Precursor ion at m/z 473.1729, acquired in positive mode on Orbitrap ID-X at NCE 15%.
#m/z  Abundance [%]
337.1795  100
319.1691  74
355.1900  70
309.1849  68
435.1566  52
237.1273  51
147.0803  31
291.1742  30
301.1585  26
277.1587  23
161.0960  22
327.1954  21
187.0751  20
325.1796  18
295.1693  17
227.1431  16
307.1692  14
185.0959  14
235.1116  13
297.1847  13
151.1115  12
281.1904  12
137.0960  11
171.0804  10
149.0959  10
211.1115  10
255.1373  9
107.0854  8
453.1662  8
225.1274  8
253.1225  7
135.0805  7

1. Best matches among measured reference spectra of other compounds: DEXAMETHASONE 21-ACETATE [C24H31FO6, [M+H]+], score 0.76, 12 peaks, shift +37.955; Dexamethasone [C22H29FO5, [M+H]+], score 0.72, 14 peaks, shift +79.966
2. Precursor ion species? [M+H]+
3. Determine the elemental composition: C22H30FO8P
4. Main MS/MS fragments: 435.1566 C22H28O7P+; 355.1900 C22H27O4+; 337.1795 C22H25O3+; 319.1691 C22H23O2+; 309.1849 C21H25O2+
5. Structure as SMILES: CC1CC2C3CCC4=CC(=O)C=CC4(C)C3(F)C(O)CC2(C)C1(O)C(=O)COP(=O)(O)O
